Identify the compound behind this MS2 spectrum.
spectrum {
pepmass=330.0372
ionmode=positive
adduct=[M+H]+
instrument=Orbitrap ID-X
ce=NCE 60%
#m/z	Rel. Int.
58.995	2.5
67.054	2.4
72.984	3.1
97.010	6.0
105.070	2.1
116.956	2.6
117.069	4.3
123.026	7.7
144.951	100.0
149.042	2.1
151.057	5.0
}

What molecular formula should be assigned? C14H16ClNO2S2. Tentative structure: O=C(NCCC(CCO)c1cccs1)c1ccc(Cl)s1.
